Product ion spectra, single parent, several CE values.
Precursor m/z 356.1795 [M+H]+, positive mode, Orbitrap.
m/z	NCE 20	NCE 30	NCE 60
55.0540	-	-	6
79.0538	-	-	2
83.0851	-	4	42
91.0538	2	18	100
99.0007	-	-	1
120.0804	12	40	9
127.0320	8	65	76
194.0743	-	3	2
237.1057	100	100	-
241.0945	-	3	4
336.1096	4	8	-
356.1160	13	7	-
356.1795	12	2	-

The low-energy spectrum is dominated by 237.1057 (C12H17N2OS+), the high-energy spectrum by 91.0538 (C7H7+).
fragments: 237.1057 C12H17N2OS+, 127.0320 C5H7N2S+, 120.0804 C8H10N+, 91.0538 C7H7+, 83.0851 C6H11+
formula: C20H25N3OS
smiles: O=C(Nc1nc2c(s1)CN(Cc1ccccc1)CC2)C1CCCCC1
name: N-{5-BENZYL-4H,5H,6H,7H-[1,3]THIAZOLO[5,4-C]PYRIDIN-2-YL}CYCLOHEXANECARBOXAMIDE
